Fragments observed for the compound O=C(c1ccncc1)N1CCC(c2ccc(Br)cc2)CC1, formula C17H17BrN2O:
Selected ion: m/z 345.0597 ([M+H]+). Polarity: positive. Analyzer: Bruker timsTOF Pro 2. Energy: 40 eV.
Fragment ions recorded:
80.0500/100 | 94.0655/6 | 108.0449/9 | 116.0628/5 | 123.0557/6 |
238.0226/10 | 317.0653/8 | 345.0597/47
